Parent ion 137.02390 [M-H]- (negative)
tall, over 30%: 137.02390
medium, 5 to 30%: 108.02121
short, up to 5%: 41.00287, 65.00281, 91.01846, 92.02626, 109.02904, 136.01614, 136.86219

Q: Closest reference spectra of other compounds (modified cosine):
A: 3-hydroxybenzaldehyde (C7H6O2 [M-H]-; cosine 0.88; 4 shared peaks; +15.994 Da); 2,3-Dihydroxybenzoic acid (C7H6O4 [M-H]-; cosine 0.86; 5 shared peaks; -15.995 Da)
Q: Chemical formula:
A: C7H6O3
Q: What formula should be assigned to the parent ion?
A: C7H5O3-
Q: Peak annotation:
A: 108.02121 C6H4O2-
Q: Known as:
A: 3,4-Dihydroxybenzaldehyde
Q: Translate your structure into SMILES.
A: O=Cc1ccc(O)c(O)c1
Q: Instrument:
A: Orbitrap ID-X
Q: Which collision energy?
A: merged NCE 20/45/60
